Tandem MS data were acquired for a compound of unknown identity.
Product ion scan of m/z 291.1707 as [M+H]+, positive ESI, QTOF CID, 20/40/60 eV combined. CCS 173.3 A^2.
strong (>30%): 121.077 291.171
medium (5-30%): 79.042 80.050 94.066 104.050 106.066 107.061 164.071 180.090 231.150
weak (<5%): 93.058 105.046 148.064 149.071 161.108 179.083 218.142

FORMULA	C16H22N2O3
SMILES	C=C(C)CC(C)C(=O)NC(CC(=O)OC)c1ccncc1
